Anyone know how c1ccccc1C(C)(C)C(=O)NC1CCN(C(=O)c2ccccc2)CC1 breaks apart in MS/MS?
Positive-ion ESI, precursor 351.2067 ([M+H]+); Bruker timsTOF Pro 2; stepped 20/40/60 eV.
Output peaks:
strong (>30%): 91.055 105.034 [C7H5O+] 119.086 [C9H11+] 205.134 [C12H17N2O+] 351.207 [C22H27N2O2+]
medium (5-30%): 77.039 [C6H5+] 84.081 [C5H10N+] 188.108 [C12H14NO+]
CCS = 187.7
